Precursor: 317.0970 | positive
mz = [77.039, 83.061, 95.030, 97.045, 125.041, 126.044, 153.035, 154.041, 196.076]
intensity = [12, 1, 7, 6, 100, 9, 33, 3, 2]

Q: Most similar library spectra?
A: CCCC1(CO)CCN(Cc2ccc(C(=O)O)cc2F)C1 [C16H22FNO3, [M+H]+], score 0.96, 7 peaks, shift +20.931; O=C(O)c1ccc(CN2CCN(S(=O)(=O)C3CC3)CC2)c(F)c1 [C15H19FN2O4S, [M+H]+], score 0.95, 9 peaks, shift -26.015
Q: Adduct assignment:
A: [M+H]+
Q: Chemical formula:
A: C13H17FN2O4S
Q: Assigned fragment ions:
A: 153.035 C8H6FO2+; 125.041 C7H6FO+; 77.039 C6H5+
Q: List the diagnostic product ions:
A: 77.039 = phenyl
Q: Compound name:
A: 3-fluoro-4-[(4-methanesulfonylpiperazin-1-yl)methyl]benzoic acid
Q: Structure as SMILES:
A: CS(=O)(=O)N1CCN(Cc2ccc(C(=O)O)cc2F)CC1
Q: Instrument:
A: Bruker timsTOF Pro 2
Q: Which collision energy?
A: 60 eV
Q: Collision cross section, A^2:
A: 170.7
